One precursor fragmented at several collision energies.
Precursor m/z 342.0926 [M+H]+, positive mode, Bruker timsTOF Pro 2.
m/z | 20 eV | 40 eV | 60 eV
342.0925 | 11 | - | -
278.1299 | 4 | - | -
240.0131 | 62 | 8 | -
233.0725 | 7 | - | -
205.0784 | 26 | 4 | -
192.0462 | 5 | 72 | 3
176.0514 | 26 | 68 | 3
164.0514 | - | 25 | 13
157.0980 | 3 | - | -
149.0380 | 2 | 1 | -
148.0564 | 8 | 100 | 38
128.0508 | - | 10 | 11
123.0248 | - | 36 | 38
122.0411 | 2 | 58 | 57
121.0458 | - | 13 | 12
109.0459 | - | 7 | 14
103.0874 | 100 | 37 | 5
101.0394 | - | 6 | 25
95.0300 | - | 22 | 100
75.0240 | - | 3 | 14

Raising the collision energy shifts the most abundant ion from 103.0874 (C4H11N2O+) to 95.0300 (C6H4F+).
Fragments	240.0131 C10H7FNO3S+, 176.0514 C10H7FNO+, 164.0514 C9H7FNO+, 148.0564 C9H7FN+, 109.0459 C7H6F+, 103.0874 C4H11N2O+, 95.0300 C6H4F+
Formula	C14H16FN3O4S
Name	2-{[3-(4-fluorophenyl)-1,2-oxazol-5-yl]methanesulfonamido}-N,N-dimethylacetamide
Smiles	CN(C)C(=O)CNS(=O)(=O)Cc1cc(-c2ccc(F)cc2)no1
